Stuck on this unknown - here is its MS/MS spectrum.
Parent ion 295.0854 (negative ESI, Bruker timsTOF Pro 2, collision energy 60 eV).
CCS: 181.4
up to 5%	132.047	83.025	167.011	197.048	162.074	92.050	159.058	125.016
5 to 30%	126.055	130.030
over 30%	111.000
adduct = [M-H]-
neutral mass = 296.0928
fragments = 132.047 C8H6NO-; 130.030 C8H4NO-; 126.055 C6H8NO2-; 111.000 C6H4Cl-; 83.025 C3H3N2O-
formula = C14H17ClN2O3
smiles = C1(C(=O)O)CCN(CC(=O)NCc2ccc(Cl)cc2)C1
